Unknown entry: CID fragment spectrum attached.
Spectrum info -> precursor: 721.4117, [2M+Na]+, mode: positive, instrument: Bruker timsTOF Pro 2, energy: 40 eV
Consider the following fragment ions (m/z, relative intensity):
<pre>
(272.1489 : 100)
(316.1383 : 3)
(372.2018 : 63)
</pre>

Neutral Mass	349.2114
Precursor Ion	C34H54N10NaO6+
Formula	C17H27N5O3
Rdbe	7
Groups	amide, tertiary amine, carbamate, pyridine, piperazine
Smiles	CN1CCN(c2ccc(NC(=O)CNC(=O)OC(C)(C)C)nc2)CC1
